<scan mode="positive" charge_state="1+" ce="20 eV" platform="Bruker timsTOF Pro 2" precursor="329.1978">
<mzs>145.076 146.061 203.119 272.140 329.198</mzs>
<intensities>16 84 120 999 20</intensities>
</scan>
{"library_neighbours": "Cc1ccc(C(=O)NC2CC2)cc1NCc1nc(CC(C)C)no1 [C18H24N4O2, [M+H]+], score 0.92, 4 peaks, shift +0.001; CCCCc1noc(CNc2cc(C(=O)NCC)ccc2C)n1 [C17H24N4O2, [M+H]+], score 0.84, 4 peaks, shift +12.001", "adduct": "[M+H]+", "candidate_formulas": "C10H26ClFN8O (+0.9 ppm), C18H24N4O2 (+1.8 ppm), C13H30FN2O4P (-6.7 ppm), C11H29FN6S2 (+7.9 ppm), C16H23F3N4 (+9.3 ppm); 29 CHNOPSFCl formulas within 10 ppm", "formula": "C18H24N4O2", "smiles": "CCCCc1noc(CNc2cc(C(=O)NC3CC3)ccc2C)n1"}
